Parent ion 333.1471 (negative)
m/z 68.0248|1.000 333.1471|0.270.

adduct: [M-H]-
neutral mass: 334.1542
formula: C18H18N6O
fragments: 68.0248 C2H2N3-
rdbe: 13
smiles: Cc1ncc(C(=O)Nc2ccc(Cn3cncn3)cc2)c(C2CC2)n1
instrument: Orbitrap ID-X
collision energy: NCE 20
